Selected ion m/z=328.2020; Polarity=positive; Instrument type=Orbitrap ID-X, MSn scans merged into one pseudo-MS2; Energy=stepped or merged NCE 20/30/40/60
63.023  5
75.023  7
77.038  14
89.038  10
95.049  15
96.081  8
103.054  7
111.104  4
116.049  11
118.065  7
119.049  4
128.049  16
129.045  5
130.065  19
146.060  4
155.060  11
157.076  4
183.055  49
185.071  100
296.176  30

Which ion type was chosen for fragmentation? [M+H]+. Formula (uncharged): C19H25N3O2. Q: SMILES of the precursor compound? COCc1c(C(=O)N2CC(C)CC(C)C2)cnn1-c1ccccc1.
